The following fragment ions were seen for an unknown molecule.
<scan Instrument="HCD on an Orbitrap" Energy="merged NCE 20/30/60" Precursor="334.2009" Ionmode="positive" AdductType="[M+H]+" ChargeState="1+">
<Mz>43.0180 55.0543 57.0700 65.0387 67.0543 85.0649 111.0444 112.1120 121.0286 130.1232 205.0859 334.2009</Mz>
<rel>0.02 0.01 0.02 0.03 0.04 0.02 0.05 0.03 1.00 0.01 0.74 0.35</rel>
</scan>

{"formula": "C19H27NO4", "smiles": "CC1(CO)CCCN(C(=O)c2ccc(OC3CCOCC3)cc2)C1"}
